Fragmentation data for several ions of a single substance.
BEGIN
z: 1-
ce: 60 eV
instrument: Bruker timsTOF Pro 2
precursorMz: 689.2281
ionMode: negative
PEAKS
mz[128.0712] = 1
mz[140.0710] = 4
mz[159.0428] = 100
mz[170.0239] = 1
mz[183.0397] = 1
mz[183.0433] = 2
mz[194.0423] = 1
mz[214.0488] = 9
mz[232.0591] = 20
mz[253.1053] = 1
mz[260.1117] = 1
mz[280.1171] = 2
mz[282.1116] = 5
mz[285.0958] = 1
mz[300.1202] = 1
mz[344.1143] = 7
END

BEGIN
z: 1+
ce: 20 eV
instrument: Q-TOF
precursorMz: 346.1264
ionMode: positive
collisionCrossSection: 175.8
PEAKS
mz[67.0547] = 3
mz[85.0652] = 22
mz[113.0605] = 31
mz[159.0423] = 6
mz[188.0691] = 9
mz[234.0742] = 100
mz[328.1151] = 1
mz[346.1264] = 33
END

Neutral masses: 345.1177 from 689.2281 as [2M-H]-, 345.1191 from 346.1264 as [M+H]+.
FORMULA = C16H18F3NO4
FRAGMENTS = from the [M+H]+ precursor, 234.0742 C10H11F3NO2+, 188.0691 C9H9F3N+, 159.0423 C8H6F3+, 113.0605 C6H9O2+, 85.0652 C5H9O+
SMILES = FC(F)(F)c1ccc(CN(CC(=O)O)C(=O)C2CCCOC2)cc1
